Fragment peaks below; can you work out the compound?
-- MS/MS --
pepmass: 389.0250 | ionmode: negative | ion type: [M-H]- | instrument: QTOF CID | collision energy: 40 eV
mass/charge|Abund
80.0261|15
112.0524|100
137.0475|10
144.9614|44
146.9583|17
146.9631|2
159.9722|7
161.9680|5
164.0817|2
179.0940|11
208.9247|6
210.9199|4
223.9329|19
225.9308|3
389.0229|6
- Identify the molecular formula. C14H16Cl2N4O3S
- Propose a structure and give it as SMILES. C(OC)c1nc2n(n1)CCCC2NS(=O)(=O)c1cc(Cl)ccc1Cl
